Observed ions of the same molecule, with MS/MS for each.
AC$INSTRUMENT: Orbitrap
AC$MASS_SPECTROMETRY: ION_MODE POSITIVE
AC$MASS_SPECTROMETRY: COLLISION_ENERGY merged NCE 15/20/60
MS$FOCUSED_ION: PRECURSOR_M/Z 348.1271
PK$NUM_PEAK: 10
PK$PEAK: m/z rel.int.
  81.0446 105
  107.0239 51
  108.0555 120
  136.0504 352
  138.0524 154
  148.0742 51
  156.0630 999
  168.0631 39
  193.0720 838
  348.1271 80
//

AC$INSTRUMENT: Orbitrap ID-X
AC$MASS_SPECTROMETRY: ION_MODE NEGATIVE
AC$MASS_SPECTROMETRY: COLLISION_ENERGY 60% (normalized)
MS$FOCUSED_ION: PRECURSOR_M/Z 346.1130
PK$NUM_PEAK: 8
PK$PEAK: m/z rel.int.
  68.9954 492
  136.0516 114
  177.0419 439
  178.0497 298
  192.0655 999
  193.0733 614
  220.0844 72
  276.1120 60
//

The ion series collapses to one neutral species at 347.1198 from 348.1271 as [M+H]+, 347.1203 from 346.1130 as [M-H]-.
Molecular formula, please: C13H16F3N5O3. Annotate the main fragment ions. from the [M+H]+ precursor, 193.0720 C8H9N4O2+; 168.0631 C6H9F3NO+; 156.0630 C5H9F3NO+; 148.0742 C7H8N4+; 138.0524 C5H7F3N+. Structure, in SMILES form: c12[nH]c(CN3CCC(O)(C(F)(F)F)C3)nc1n(C)c(=O)n(C)c2=O.
